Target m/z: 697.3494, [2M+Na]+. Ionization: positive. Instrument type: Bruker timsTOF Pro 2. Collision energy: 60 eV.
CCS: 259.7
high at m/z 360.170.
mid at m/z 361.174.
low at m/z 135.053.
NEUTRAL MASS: 337.1802
FORMULA: C17H24FN3O3
SMILES: COCC1(C(N)=O)CCCN1CC(=O)NCc1ccc(C)c(F)c1
